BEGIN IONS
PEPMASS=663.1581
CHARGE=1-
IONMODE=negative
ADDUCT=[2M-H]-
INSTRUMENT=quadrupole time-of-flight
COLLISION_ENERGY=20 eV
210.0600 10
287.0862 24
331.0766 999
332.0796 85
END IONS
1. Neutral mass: 332.0831
2. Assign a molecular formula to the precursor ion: C32H31N4O8S2-
3. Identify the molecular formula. C16H16N2O4S
4. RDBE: 10
5. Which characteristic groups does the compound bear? carboxylic acid, aniline nitrogen, sulfonamide, benzene ring, pyridine
6. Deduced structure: CC1(C)CN(S(=O)(=O)c2cc(C(=O)O)ccn2)c2ccccc21
